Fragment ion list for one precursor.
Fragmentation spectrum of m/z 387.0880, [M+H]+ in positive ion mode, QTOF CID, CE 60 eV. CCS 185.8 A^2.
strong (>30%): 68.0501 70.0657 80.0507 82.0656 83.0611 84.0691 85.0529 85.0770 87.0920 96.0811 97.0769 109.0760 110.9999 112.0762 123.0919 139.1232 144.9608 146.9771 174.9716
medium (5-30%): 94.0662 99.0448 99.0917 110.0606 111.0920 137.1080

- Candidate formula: C17H20Cl2N2O4
- Please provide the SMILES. O=C(O)C(C1CC1)N1CCN(C(=O)COc2ccc(Cl)cc2Cl)CC1
